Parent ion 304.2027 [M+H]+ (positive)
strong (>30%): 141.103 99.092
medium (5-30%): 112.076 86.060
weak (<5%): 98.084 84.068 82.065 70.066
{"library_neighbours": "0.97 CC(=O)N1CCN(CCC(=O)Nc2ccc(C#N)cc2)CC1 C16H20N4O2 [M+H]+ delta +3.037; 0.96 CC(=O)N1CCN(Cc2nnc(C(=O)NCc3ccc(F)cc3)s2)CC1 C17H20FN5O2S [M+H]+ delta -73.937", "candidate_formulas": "C10H25N9S (+0.2 ppm), C17H25N3O2 (+2.5 ppm), C12H25F4N3O (+6.8 ppm), C12H23F2N7 (-9.5 ppm); 10 CHNOPSFCl formulas within 10 ppm", "formula": "C17H25N3O2", "fragments": "141.103 C7H13N2O+, 112.076 C6H10NO+, 99.092 C5H11N2+, 86.060 C4H8NO+, 82.065 C5H8N+", "smiles": "CC(=O)N1CCN(CCC(=O)Nc2cccc(C)c2C)CC1", "instrument": "Bruker timsTOF Pro 2", "collision_energy": "40 eV", "ccs": "180.4"}
